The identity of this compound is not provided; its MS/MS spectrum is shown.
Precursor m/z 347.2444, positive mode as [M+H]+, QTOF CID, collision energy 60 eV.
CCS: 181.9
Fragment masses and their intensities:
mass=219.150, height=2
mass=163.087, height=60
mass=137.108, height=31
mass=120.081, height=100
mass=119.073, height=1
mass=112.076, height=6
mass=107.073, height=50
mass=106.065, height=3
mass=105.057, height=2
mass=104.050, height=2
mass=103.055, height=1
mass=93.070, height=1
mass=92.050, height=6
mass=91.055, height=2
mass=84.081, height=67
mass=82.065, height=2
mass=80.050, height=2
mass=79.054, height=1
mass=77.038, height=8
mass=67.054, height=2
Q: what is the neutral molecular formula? C19H30N4O2
Resolved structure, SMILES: Cc1ccc(CCNC(=O)C2CCCN(C(=O)NCC(C)C)C2)cn1
